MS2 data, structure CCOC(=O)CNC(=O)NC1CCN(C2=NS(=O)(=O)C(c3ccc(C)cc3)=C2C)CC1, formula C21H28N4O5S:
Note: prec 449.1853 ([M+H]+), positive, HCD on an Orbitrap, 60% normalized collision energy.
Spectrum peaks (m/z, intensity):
strong (>30%): 165.1030 109.0761 118.0654 80.0496
